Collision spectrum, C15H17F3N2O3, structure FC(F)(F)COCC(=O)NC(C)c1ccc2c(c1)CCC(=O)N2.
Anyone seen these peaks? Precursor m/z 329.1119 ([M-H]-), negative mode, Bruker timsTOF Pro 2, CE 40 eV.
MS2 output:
68.9963   0.08; 78.9998   0.53; 96.0093   0.06; 115.0078   0.08; 116.0159   1.00; 146.0604   0.30; 171.0561   0.04; 172.0774   0.44; 187.0871   0.17; 197.0712   0.06; 199.0869   0.28; 211.0857   0.20
Ion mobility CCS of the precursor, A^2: 178.6
